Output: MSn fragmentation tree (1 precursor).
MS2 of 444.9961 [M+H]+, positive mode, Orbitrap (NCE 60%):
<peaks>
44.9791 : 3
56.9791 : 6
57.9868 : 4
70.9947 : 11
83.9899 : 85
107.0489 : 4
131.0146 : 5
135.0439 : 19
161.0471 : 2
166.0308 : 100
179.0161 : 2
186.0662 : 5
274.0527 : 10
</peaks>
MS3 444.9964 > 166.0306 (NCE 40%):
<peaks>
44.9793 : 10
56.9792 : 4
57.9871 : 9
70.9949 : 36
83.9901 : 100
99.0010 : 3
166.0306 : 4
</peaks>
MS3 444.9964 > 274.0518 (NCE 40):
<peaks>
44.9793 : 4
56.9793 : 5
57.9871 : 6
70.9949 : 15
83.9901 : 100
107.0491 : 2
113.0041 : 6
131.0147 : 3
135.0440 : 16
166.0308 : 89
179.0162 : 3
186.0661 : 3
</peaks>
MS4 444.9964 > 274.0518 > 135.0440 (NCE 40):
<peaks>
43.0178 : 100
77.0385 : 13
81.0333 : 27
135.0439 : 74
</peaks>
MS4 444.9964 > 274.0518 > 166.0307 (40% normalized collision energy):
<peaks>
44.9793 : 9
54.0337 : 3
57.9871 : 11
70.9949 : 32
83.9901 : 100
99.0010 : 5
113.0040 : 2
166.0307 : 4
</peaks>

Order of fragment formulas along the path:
C18H14BrN4O3S+ -(C12H8BrO3)-> C6H6N4S+
C18H14BrN4O3S+ -(C6H4BrO)-> C12H10N4O2S+ -(C4H3N4S)-> C8H7O2+
C18H14BrN4O3S+ -(C6H4BrO)-> C12H10N4O2S+ -(C6H4O2)-> C6H6N4S+
1. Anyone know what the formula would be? C18H13BrN4O3S
2. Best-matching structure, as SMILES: Brc1ccc(OCc2nnc3sc(C4COc5ccccc5O4)nn23)cc1
